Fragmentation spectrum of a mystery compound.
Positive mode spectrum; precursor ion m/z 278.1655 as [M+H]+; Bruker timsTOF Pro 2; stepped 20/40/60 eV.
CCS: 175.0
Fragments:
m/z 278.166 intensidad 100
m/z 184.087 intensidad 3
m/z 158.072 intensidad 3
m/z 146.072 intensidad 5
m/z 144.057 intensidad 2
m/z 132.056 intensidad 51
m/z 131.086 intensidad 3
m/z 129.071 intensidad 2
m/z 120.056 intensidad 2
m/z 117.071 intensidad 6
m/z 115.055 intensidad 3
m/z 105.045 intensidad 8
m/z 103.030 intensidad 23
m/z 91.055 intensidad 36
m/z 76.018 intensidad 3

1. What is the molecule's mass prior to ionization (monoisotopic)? 277.1579
2. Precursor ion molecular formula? C18H20N3+
3. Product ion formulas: 146.072 C8H8N3+; 132.056 C7H6N3+; 117.071 C9H9+; 115.055 C9H7+; 105.045 C6H5N2+; 103.030 C6H3N2+; 91.055 C7H7+; 76.018 C5H2N+
4. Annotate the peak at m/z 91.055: C7H7+
5. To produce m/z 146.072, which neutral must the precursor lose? C10H12
6. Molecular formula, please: C18H19N3
7. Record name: 6-(4-benzylpiperidin-1-yl)pyridine-3-carbonitrile
8. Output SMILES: N#Cc1ccc(N2CCC(Cc3ccccc3)CC2)nc1
